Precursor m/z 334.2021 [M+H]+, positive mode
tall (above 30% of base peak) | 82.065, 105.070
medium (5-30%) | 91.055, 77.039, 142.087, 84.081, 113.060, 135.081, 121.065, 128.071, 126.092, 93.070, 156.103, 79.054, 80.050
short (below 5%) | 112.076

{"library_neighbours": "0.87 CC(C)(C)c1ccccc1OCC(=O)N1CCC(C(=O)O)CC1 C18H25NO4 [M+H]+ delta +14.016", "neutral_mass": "333.1940", "formula": "C19H27NO4", "fragments": "142.087 C7H12NO2+, 105.070 C8H9+, 91.055 C7H7+, 82.065 C5H8N+, 77.039 C6H5+", "smiles": "COC(=O)C1CCN(C(=O)COc2ccc(C(C)C)c(C)c2)CC1", "name": "methyl 1-{2-[3-methyl-4-(propan-2-yl)phenoxy]acetyl}piperidine-4-carboxylate", "instrument": "Bruker timsTOF Pro 2", "collision_energy": "60 eV", "ccs": "190.9"}
